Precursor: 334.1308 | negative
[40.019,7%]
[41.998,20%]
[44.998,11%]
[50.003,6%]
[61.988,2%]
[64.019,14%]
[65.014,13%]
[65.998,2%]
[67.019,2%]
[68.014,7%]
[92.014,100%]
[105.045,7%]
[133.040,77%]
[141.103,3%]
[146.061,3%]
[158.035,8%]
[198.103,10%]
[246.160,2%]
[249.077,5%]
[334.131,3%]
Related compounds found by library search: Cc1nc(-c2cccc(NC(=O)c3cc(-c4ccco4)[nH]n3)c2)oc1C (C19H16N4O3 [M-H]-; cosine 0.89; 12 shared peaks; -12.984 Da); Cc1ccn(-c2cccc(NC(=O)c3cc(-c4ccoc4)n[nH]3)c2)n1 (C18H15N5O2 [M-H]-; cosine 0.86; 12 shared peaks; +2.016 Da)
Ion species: [M-H]-
So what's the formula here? C18H17N5O2
Are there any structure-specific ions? 41.998 = cyanate
Resolved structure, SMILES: CC(C)n1ncc2ccc(NC(=O)c3cc(-c4ccco4)[nH]n3)cc21
Which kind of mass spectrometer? Orbitrap ID-X
Which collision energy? NCE 45
